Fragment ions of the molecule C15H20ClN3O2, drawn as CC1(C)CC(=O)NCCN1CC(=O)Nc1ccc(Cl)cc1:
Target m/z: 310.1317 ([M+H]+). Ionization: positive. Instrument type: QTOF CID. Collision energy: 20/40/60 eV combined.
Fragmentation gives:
[126.0922,100]; [86.0603,34]; [310.1317,33]; [225.0792,25]; [83.0494,22]; [99.0559,14]; [155.1181,11]; [183.1133,10]; [293.1051,7]; [70.0655,6]; [82.0653,5]
CCS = 175.7
